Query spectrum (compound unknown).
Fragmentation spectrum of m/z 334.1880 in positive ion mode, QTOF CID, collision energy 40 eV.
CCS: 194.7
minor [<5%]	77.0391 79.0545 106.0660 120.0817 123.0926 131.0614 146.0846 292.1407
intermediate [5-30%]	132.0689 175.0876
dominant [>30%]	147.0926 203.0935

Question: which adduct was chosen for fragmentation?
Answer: [M+H]+
Question: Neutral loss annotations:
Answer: C3H6 (propene) to 292.1407
Question: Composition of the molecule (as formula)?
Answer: C16H23N5O3
Question: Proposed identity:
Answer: propan-2-yl 3-({1',3',5'-trimethyl-1H,1'H-[3,4'-bipyrazol]-5-yl}formamido)propanoate
Question: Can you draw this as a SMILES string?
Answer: Cc1nn(C)c(C)c1-c1cc(C(=O)NCCC(=O)OC(C)C)[nH]n1
